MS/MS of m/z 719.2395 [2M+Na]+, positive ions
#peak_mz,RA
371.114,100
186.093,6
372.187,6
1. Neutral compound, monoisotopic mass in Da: 348.1241
2. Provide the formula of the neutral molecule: C18H21ClN2O3
3. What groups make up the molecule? amide, benzene ring, morpholine, aryl chloride
4. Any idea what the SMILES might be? Cc1cc(CC(=O)N2CC(c3ccccc3Cl)OCC2(C)C)no1
5. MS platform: Bruker timsTOF Pro 2
6. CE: 60 eV
7. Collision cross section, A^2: 270.7
